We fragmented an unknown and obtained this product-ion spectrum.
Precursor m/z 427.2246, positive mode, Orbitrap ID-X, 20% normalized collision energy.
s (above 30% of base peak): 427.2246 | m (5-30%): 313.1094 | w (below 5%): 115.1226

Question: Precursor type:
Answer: [M+H]+
Question: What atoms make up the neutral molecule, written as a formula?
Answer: C22H27FN6O2
Question: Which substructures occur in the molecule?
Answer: amide, tertiary amine, benzene ring, pyridine, piperazine, imidazole, aryl fluoride
Question: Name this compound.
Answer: N-[2-(4-ETHYLPIPERAZIN-1-YL)ETHYL]-2-[3-(4-FLUOROPHENYL)-2-OXO-1H,2H,3H-IMIDAZO[4,5-B]PYRIDIN-1-YL]ACETAMIDE
Question: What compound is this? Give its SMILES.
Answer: CCN1CCN(CCNC(=O)Cn2c(=O)n(-c3ccc(F)cc3)c3ncccc32)CC1
